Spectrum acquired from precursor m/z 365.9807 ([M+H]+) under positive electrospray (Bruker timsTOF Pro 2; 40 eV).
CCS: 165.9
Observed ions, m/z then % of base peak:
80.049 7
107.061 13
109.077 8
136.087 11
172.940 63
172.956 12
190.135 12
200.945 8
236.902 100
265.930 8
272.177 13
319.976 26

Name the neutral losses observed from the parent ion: CH2O2 (formic acid (or H2O + CO)) to 319.976. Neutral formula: C12H13BrFNO4S. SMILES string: c1cc(S(=O)(=O)N2CCCC(C(=O)O)C2)cc(F)c1Br.
